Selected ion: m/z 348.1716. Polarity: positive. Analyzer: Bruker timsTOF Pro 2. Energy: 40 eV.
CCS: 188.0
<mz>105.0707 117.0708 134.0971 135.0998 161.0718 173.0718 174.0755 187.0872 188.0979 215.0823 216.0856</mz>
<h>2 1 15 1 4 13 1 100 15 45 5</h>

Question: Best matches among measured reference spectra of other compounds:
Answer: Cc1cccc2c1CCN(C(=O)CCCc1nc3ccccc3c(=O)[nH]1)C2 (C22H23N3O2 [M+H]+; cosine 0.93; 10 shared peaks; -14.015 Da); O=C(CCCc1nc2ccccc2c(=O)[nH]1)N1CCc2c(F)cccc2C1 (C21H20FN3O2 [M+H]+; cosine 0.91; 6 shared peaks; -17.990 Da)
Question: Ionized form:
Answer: [M+H]+
Question: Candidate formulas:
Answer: C10H26FN5O5S (+1.3 ppm), C21H21N3O2 (+2.7 ppm), C16H21F4N3O (+6.5 ppm), C10H27ClFN7OS (-7.8 ppm), C13H28F3N3S2 (-9.7 ppm); 51 CHNOPSFCl formulas within 10 ppm
Question: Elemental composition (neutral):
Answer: C21H21N3O2
Question: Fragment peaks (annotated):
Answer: 215.0823 C12H11N2O2+; 187.0872 C11H11N2O+; 134.0971 C9H12N+
Question: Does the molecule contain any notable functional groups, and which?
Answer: amide, benzene ring, pyrimidine
Question: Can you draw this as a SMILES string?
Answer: O=C(CCCc1nc2ccccc2c(=O)[nH]1)N1CCc2ccccc2C1
